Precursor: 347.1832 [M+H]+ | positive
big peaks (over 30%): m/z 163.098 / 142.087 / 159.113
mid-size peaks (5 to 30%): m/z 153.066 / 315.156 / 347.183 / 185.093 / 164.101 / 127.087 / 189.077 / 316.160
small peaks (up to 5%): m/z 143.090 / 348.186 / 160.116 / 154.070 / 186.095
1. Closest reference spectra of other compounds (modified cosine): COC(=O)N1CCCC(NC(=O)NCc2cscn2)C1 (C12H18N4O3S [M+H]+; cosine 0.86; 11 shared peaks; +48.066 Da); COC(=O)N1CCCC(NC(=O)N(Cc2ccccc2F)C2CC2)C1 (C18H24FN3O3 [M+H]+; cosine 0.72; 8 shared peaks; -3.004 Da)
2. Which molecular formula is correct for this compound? C16H22N6O3
3. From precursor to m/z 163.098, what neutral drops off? C8H12N2O3
4. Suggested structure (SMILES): COC(=O)N1CCCC(NC(=O)Nc2cnc3c(c2)c(C)nn3C)C1
5. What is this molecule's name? methyl 3-[({1,3-dimethyl-1H-pyrazolo[3,4-b]pyridin-5-yl}carbamoyl)amino]piperidine-1-carboxylate
6. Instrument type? Bruker timsTOF Pro 2
7. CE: 20 eV
8. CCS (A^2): 184.1
